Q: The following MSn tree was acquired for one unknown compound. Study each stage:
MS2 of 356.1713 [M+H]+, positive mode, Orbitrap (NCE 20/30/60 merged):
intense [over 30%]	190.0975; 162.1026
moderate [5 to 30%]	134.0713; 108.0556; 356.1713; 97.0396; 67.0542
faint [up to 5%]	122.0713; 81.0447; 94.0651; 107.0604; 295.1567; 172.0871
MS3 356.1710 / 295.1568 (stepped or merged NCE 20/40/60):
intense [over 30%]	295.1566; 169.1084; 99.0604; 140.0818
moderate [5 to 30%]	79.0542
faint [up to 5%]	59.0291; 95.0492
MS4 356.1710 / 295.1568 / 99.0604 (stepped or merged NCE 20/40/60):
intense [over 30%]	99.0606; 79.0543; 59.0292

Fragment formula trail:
C18H22N5O3+, minus CH3NO2 gives C17H19N4O+
{"formula": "C18H21N5O3", "smiles": "COC(=O)Nc1ccc(NC(=O)C2CCCN(c3cnccn3)C2)cc1"}
